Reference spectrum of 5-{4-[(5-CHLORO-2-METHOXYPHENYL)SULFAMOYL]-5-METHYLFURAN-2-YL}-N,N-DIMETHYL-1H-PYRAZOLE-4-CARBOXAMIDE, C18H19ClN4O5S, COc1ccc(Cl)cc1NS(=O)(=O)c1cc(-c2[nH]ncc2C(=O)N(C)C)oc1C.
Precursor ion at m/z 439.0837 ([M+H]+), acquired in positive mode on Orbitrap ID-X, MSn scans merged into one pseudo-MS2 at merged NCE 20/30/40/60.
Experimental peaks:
w (<5%) | 52.031 [C4H4+],164.082,218.093 [C11H12N3O2+],234.088,394.027 [C16H13ClN3O5S+]
m (5-30%) | 51.023 [C4H3+],78.034,86.999,300.066,439.087
s (>30%) | 114.010 [C5H5ClN+],142.005 [C6H5ClNO+],157.029
